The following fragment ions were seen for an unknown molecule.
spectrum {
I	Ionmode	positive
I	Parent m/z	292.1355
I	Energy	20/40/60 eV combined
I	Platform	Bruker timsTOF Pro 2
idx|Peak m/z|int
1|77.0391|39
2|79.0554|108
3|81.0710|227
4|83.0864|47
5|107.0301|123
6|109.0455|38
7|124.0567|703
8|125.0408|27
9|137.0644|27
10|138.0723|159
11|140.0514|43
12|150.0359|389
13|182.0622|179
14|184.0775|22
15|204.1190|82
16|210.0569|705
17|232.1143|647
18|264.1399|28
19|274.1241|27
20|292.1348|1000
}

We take [M+H]+, so the intact neutral weighs 292.1355 - 1.0073 = 291.1282 Da.
There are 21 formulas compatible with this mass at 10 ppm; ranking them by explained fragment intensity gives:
C16H18FNO3 +4.0 ppm, 100%
C10H19FN5O2P +7.5 ppm, 89%
C9H15F2N7O2 +9.3 ppm, 89%
C11H19ClFN5O +6.9 ppm, 84%
The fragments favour C16H18FNO3 (+4.0 ppm; RDBE 8).
Sub-formulas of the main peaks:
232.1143 C14H15FNO+, loss of C2H4O2
210.0569 C10H9FNO3+, loss of C6H10
150.0359 C8H5FNO+, loss of C8H14O2
124.0567 C7H7FN+, loss of C9H12O3
81.0710 C6H9+, loss of C10H10FNO3
For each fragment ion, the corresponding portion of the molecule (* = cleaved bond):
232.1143 *Cc1ccc(NC(=O)C2CC=CCC2)cc1F
210.0569 *C(=O)Nc1ccc(CC(=O)OC)c(F)c1
124.0567 *Cc1ccc(N*)cc1F
81.0710 *C1CC=CCC1
The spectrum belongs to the C16H18FNO3 compound COC(=O)Cc1ccc(NC(=O)C2CC=CCC2)cc1F.
